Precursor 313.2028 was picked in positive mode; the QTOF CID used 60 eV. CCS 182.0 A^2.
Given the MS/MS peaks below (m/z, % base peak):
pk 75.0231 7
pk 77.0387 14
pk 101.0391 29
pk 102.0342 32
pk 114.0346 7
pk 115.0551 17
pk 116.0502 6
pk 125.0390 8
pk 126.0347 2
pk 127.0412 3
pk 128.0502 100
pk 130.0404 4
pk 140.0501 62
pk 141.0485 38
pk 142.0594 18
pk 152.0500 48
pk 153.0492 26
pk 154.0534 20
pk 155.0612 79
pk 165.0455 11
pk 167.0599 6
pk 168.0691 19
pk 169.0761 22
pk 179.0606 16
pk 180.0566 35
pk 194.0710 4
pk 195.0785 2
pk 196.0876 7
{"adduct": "[M+H]+", "formula": "C18H24N4O", "groups": "alcohol, secondary amine, nitrile, benzene ring, pyrazole", "smiles": "Cn1cc(CNCC(O)C(C)(C)C)c(-c2ccc(C#N)cc2)n1"}
